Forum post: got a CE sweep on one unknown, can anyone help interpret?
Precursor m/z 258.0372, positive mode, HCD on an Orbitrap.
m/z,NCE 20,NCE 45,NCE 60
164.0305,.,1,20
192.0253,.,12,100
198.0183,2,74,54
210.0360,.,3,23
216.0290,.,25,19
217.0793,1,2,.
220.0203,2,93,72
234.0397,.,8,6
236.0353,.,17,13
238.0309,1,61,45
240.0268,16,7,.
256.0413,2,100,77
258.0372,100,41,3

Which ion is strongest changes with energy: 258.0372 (C11H7F3NO3+) at the low end, 192.0253 (C10H4F2NO+) at the high end.
- Selected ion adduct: [M+H]+
- Fragment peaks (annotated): 240.0268 C11H5F3NO2+, 238.0309 C11H6F2NO3+, 220.0203 C11H4F2NO2+, 210.0360 C10H6F2NO2+, 198.0183 C11H4NO3+, 192.0253 C10H4F2NO+, 164.0305 C9H4F2N+
- Composition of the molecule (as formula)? C11H6F3NO3
- Annotation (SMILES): O=C(O)c1c[nH]c2c(C(F)(F)F)cccc2c1=O
